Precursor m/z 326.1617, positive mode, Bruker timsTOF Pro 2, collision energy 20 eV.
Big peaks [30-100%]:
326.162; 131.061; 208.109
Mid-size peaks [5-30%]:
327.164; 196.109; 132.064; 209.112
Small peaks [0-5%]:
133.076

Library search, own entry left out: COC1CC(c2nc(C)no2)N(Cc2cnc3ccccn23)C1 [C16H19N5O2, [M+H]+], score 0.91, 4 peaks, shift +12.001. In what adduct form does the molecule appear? [M+H]+. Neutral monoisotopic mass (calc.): 325.1539. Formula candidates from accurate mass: C17H19N5O2 (+1.7 ppm), C15H24N3O3P (-3.4 ppm), C12H20ClN9 (+4.3 ppm); 31 CHNOPSFCl formulas within 10 ppm. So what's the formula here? C17H19N5O2. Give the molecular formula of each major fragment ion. 208.109 C10H14N3O2+; 196.109 C9H14N3O2+; 131.061 C8H7N2+. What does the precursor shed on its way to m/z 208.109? C7H6N2. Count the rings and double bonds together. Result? 11. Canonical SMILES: n1c(CN2CCN(C(=O)c3cc(C)no3)CC2)[nH]c2ccccc12.
